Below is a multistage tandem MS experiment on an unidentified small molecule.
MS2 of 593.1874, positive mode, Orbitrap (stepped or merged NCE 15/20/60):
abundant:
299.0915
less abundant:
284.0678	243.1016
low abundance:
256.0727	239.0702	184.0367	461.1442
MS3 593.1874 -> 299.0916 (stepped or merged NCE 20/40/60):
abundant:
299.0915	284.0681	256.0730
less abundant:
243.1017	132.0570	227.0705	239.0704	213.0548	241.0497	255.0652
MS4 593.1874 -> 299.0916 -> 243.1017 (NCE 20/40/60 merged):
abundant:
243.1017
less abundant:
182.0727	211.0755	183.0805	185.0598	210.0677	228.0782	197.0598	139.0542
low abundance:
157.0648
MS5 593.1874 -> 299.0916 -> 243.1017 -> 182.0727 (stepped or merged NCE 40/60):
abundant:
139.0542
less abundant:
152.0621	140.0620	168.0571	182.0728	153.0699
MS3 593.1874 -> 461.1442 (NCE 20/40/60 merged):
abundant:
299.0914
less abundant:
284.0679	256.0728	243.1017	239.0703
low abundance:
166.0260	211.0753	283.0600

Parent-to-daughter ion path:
C28H33O14+ -(C11H18O9)-> C17H15O5+ -(C2O2)-> C15H15O3+
C28H33O14+ -(C5H8O4)-> C23H25O10+
Question: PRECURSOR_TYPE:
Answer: [M+H]+
Question: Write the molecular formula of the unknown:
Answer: C28H32O14
Question: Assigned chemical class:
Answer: Isoflavonoid O-glycosides
Question: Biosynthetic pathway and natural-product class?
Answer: Shikimates and Phenylpropanoids; Isoflavonoids; Isoflavones
Question: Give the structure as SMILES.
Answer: COc1ccc(-c2coc3cc(OC4OC(COC5OCC(O)(CO)C5O)C(O)C(O)C4O)c(OC)cc3c2=O)cc1
Question: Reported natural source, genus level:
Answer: Glycosmis
